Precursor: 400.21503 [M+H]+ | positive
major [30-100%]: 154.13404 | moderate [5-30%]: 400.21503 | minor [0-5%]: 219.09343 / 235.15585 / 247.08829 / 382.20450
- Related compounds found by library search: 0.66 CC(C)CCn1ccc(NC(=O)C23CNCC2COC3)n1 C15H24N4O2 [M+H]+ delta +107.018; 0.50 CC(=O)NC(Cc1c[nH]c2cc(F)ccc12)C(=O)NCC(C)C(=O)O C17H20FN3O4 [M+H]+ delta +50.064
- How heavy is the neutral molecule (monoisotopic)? 399.2071
- Possible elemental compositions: C18H27F2N5O3 (-1.1 ppm), C21H26FN5O2 (+1.8 ppm), C13H27F6N5O2 (+2.2 ppm), C19H31FN3O3P (-2.4 ppm), C24H25N5O (+4.6 ppm); 29 CHNOPSFCl formulas within 5 ppm
- Predicted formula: C21H26FN5O2
- Product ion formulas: 382.20450 C21H25FN5O+; 235.15585 C12H19N4O+; 154.13404 C8H16N3+
- List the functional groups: amide, benzene ring, indole, pyrazole, aryl fluoride
- Write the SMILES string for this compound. c12ccc(F)cc1[nH]cc2CC(NC(C)=O)C(=O)Nc1cc(CC(C)(C)C)[nH]n1
- What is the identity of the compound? N-[3-(2,2-dimethylpropyl)-1H-pyrazol-5-yl]-2-acetamido-3-(6-fluoro-1H-indol-3-yl)propanamide
- Instrument: Orbitrap ID-X
- CE: 15% (normalized)
